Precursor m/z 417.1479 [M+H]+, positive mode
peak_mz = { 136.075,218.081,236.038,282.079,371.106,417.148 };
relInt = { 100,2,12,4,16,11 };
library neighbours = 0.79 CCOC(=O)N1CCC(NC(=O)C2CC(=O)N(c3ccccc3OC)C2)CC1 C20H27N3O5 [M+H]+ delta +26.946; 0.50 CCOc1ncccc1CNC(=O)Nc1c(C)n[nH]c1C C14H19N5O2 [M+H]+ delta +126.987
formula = C21H24N2O5S
fragments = 371.106 C19H19N2O4S+, 282.079 C13H16NO4S+, 236.038 C11H10NO3S+, 136.075 C8H10NO+
smiles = CCOC(=O)c1cc(CC)sc1NC(=O)C1CC(=O)N(c2ccc(OC)cc2)C1
instrument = Orbitrap ID-X
collision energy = 20% (normalized)
